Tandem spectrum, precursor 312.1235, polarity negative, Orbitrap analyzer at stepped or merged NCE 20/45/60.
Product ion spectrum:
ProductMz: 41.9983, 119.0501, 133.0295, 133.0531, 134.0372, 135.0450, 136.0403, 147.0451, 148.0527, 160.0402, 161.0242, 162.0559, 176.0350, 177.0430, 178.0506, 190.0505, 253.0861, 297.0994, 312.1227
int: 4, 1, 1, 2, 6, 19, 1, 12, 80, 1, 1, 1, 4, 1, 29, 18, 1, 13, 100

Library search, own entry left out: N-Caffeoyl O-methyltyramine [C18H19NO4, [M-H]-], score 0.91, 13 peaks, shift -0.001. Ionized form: [M-H]-. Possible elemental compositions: C10H23N3O6S (+0.1 ppm), C18H19NO4 (-2.0 ppm), C8H21Cl2N9 (+3.4 ppm); 20 CHNOPSFCl formulas within 5 ppm. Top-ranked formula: C18H19NO4. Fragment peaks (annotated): 178.0506 C9H8NO3-, 148.0527 C9H8O2-, 135.0450 C8H7O2-. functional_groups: amide; phenol; methoxy; benzene ring. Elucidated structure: c1(OC)cc(C=CC(=O)NCCc2ccc(O)cc2)ccc1O. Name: N-trans-Feruloyltyramine. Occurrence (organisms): Piper nigrum, Tinospora crispa, Capsicum annuum and 68 more.
